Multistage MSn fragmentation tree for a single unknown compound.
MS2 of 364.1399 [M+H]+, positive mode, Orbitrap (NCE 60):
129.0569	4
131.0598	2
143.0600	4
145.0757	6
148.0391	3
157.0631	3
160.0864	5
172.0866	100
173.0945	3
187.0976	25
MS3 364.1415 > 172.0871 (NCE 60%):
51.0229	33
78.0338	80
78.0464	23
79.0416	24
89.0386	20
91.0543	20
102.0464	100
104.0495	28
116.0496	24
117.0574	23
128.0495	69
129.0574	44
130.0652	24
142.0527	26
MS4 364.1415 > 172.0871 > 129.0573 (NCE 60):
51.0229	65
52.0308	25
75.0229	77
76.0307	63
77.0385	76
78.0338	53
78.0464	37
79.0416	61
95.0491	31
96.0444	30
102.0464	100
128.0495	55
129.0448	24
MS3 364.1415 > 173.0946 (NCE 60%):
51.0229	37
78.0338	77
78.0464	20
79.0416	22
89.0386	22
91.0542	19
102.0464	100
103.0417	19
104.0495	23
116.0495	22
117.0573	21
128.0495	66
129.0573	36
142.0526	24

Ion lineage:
C19H18N5O3+ -(C9H8N2O3)-> C10H10N3+ -(CH3N2)-> C9H7N+
C19H18N5O3+ -(C9H7N2O3)-> C10H11N3+
formula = C19H17N5O3
smiles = Cn1nc(-c2cccnc2)cc1CNC(=O)Cn1c(=O)oc2ccccc21
